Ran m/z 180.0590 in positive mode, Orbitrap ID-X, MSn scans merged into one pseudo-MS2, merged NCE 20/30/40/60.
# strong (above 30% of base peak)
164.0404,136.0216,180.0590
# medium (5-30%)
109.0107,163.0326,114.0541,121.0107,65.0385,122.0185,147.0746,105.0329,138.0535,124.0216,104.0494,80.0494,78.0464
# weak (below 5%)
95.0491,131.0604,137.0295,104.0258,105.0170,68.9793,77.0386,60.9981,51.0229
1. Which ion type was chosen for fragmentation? [M+H]+
2. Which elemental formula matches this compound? C8H9N3S
3. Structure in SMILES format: Cn1c(=NN)sc2ccccc21
4. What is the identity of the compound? Besthorn's hydrazone
